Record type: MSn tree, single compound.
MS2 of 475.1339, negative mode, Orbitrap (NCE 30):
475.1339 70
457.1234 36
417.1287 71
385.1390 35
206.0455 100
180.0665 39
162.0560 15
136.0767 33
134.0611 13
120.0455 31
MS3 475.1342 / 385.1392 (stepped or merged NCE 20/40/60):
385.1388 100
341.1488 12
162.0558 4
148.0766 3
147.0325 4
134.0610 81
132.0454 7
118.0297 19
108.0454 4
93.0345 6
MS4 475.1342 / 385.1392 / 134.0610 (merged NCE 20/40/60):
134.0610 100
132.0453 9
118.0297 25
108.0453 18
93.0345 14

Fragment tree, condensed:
C22H23N2O10-, minus C2H2O4 gives C20H21N2O6-, minus C12H13NO5 gives C8H8NO-
ADDUCT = [M-H]-
FORMULA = C22H24N2O10
CLASS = Organic acids and derivatives > Carboxylic acids and derivatives > Tetracarboxylic acids and derivatives
SMILES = O=C(O)CN(CC(=O)O)c1ccccc1OCCOc1ccccc1N(CC(=O)O)CC(=O)O
NAME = BAPTA
